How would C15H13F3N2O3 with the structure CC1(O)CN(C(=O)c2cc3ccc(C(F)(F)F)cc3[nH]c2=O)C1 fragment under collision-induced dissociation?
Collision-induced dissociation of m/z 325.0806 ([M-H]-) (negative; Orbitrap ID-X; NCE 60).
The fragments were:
41.998 [10] CNO-
178.046 [8] C10H6F2N-
183.011 [100]
183.030 [31] C9H4F3N-
184.019 [9]
184.037 [12] C9H5F3N-
198.053 [13] C10H7F3N-
206.041 [9]
211.024 [7]
212.032 [91]
226.048 [15]
250.035 [75]
292.046 [14] C14H7F3N2O2-
